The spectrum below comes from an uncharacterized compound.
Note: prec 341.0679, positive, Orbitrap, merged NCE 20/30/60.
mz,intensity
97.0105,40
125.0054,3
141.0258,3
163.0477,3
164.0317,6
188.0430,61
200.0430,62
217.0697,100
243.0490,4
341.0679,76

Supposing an [M+H]+ ion, M works out to 341.0679 - 1.0073 = 340.0606 Da.
Accurate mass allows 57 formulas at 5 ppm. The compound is C14H11F3N4OS (+0.2 ppm, 10 rings plus double bonds).
Main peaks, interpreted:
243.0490 C9H6F3N4O+, loss of C5H6S
217.0697 C8H8F3N4+, loss of C6H4OS
200.0430 C8H5F3N3+, loss of C6H7NOS
188.0430 C7H5F3N3+, loss of C7H7NOS
97.0105 C5H5S+, loss of C9H7F3N4O
What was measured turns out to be O=C(Cc1ccsc1)NCc1nnc2cc(C(F)(F)F)ccn12, i.e. C14H11F3N4OS.
